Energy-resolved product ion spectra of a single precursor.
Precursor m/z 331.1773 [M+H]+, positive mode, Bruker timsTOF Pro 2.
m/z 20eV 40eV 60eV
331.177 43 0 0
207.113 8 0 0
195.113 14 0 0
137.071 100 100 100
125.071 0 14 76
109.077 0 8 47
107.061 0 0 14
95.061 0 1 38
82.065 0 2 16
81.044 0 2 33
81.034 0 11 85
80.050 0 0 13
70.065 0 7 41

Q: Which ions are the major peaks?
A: 195.113 C10H15N2O2+; 137.071 C7H9N2O+; 125.071 C6H9N2O+; 109.077 C6H9N2+; 107.061 C6H7N2+; 95.061 C5H7N2+; 82.065 C5H8N+; 81.044 C4H5N2+
Q: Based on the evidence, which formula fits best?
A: C17H22N4O3
Q: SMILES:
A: O=C(NCc1ccco1)C1CCCN1Cc1cnc2n1CCOC2
